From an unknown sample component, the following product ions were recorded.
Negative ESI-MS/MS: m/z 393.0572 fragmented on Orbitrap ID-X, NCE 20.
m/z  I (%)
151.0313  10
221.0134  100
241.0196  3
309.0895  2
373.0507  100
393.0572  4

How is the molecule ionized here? [M-H]-. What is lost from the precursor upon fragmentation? FH (hydrogen fluoride) to 373.0507. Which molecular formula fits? C15H12F2N6O3S. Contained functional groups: aniline nitrogen, sulfonamide, benzene ring, aryl fluoride. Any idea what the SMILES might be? Nc1nc(Nc2ccc(S(N)(=O)=O)cc2)nn1C(=O)c1c(F)cccc1F.
